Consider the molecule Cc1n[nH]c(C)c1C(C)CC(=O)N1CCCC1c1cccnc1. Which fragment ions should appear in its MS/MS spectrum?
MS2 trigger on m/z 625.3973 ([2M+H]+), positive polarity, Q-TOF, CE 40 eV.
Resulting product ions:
tall (>30%): [313.202 [C18H25N4O+]]
medium (5-30%): [182.129 [C9H16N3O+] / 261.171]
short (<5%): [80.050 [C5H6N+] / 123.093 [C7H11N2+]]
CCS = 244.5
